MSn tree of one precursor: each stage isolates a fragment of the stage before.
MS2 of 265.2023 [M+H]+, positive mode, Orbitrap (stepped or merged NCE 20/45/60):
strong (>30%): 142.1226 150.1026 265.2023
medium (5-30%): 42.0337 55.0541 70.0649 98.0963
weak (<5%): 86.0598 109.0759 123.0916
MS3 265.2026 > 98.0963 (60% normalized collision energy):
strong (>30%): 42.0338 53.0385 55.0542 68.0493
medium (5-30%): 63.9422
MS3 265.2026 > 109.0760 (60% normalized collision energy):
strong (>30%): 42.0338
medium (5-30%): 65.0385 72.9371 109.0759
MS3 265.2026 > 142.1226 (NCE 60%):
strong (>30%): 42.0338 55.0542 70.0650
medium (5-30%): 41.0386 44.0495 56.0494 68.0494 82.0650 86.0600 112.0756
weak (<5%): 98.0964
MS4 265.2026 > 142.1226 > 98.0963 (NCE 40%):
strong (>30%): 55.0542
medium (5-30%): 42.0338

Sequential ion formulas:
C14H25N4O+ -(C8H13N3O)-> C6H12N+
C14H25N4O+ -(C8H16N2O)-> C6H9N2+
C14H25N4O+ -(C6H9N3)-> C8H16NO+ -(C2H4O)-> C6H12N+
- Molecular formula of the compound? C14H24N4O
- Elucidated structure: Cc1cc(NCCN2CCOC(C)(C)C2)nc(C)n1
- Identity: N-[2-(2,2-dimethylmorpholin-4-yl)ethyl]-2,6-dimethylpyrimidin-4-amine
